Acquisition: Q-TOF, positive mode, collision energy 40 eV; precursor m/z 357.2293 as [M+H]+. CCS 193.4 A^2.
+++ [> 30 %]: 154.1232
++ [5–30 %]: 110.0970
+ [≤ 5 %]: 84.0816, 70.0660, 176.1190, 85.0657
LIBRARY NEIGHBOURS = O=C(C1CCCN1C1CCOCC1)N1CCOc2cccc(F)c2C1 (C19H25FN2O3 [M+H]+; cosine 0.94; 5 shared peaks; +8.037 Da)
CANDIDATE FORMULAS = C20H28N4O2 (+2.2 ppm), C15H34FN2O4P (-5.6 ppm), C18H27F3N4 (+9.1 ppm); 35 CHNOPSFCl formulas within 10 ppm
FORMULA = C20H28N4O2
FRAGMENTS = 154.1232 C9H16NO+; 110.0970 C7H12N+; 84.0816 C5H10N+
SMILES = CCn1c(NC(=O)C2CCCN2C2CCOCC2)nc2cc(C)ccc21
NAME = N-(1-ethyl-5-methyl-1H-1,3-benzodiazol-2-yl)-1-(oxan-4-yl)pyrrolidine-2-carboxamide
